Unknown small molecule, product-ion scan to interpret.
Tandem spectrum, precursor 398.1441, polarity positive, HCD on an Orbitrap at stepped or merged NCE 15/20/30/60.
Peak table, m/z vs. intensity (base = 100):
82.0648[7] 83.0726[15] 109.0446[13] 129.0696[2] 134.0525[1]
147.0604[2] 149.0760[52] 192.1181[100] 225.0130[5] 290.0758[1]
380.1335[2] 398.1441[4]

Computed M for [M+H]+: 398.1441 - 1.0073 = 397.1368
Elemental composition C20H20FN5OS (-1.1 ppm, RDBE 13), picked from 62 formulas within 5 ppm.
Key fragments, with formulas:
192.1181 C12H15FN+, loss of C8H6N4OS
149.0760 C10H10F+, loss of C10H11N5OS
109.0446 C7H6F+, loss of C13H15N5OS; fluorobenzyl
83.0726 C5H9N+, loss of C15H12FN4OS
82.0648 C5H8N+, loss of C15H13FN4OS
Likely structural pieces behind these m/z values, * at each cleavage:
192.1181 *CN1CCC(Cc2ccc(F)cc2)C1
109.0446 *Cc1ccc(F)cc1
Formula C20H20FN5OS - structure Cn1c(=O)c2sccc2n2c(CN3CCC(Cc4ccc(F)cc4)C3)nnc12.
